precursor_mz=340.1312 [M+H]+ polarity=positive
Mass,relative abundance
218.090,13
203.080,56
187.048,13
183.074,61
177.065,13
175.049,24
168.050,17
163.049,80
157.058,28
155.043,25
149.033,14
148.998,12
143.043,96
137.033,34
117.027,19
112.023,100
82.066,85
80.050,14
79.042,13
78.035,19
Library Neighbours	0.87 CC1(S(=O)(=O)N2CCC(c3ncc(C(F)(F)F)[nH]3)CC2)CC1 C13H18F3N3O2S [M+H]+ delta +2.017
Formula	C13H20F3N3O2S
Fragments	203.080 C9H10F3N2+, 175.049 C7H6F3N2+, 163.049 C6H6F3N2+, 137.033 C4H4F3N2+, 82.066 C5H8N+
Groups	sulfonamide, piperidine, imidazole, trifluoromethyl
Smiles	CC(C)CS(=O)(=O)N1CCC(c2ncc(C(F)(F)F)[nH]2)CC1
Instrument	Bruker timsTOF Pro 2
Collision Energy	60 eV
Ccs	172.0
